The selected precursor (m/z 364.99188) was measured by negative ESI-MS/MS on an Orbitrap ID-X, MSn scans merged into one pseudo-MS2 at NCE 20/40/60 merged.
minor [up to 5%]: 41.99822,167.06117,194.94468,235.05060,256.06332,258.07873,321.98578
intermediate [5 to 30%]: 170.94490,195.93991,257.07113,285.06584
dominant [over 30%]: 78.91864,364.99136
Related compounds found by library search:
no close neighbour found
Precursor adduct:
[M-H]-
Neutral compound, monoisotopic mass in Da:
366.0004
Composition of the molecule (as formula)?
C18H11BrN2O2
Which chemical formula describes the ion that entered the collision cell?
C18H10BrN2O2-
Assign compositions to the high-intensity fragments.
285.06584 C18H9N2O2-; 257.07113 C17H9N2O-; 170.94490 C6H4BrO-; 78.91864 Br-
Annotated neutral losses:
BrH (hydrogen bromide) to 285.06584
Diagnostic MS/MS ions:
78.91864 = bromide; 41.99822 = cyanate
State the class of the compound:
Phenylpyridines
Which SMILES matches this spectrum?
N#Cc1c(-c2ccccc2)cc(-c2cc(Br)ccc2O)[nH]c1=O
Name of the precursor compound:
TCS PIM-1 1
